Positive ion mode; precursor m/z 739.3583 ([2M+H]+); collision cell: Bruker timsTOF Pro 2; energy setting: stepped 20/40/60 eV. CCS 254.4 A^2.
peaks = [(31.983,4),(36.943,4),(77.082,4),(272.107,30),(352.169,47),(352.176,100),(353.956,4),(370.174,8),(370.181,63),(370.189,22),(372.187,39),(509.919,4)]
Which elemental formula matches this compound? C19H25F2NO4. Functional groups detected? amide, methoxy, benzene ring, morpholine. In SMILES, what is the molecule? C1CCC2(C1)CN(C(=O)c1ccc(OC(F)F)c(OC)c1)CC(C)(C)O2. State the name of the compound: 9-[4-(difluoromethoxy)-3-methoxybenzoyl]-7,7-dimethyl-6-oxa-9-azaspiro[4.5]decane.
